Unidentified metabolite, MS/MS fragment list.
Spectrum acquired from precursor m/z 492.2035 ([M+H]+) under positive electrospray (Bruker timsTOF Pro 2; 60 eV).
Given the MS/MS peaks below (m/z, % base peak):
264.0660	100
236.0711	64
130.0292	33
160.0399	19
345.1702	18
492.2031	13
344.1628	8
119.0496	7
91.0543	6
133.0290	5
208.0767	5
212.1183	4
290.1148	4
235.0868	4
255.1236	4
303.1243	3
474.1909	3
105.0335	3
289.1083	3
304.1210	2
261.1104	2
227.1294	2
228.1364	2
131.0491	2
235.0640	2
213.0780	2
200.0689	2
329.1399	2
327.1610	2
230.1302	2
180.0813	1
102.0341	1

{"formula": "C29H25N5O3", "smiles": "O=C(Nc1cccc(-c2nnc3n2CCCCC3)c1)c1cccc(CN2C(=O)c3ccccc3C2=O)c1"}
